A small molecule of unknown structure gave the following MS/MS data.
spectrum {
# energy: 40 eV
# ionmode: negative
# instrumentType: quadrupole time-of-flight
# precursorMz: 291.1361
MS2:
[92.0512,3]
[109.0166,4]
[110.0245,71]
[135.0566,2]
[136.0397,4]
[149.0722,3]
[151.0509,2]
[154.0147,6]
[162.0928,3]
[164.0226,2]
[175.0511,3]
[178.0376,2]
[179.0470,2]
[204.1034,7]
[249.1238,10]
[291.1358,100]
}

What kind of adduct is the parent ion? [M-H]-. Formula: C15H20N2O4. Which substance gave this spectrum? 6-{1-oxa-4-azaspiro[5.5]undecane-4-carbonyl}pyridine-2,4-diol. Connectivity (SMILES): O=C(c1cc(O)cc(O)n1)N1CCOC2(CCCCC2)C1.
